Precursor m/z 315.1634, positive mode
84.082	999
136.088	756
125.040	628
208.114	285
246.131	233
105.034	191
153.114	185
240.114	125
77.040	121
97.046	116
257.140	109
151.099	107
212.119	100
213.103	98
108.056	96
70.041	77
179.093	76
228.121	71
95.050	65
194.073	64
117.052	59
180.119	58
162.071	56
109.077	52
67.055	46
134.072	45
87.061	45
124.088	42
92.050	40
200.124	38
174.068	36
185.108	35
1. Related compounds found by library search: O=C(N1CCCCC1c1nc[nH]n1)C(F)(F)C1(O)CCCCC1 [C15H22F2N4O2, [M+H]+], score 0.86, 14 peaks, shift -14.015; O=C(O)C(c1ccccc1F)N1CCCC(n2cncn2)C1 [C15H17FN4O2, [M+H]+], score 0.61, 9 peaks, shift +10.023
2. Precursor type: [M+H]+
3. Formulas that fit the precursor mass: C9H26N6O2S2 (+0.8 ppm), C18H28Cl2 (-2.2 ppm), C14H20F2N4O2 (+2.2 ppm); 31 CHNOPSFCl formulas within 10 ppm
4. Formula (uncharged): C14H20F2N4O2
5. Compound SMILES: C1CCC(c2nc[nH]n2)N(C(=O)C(F)(F)C2(O)CCCC2)C1
6. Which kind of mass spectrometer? Bruker timsTOF Pro 2
7. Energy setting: 40 eV
8. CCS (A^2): 167.4
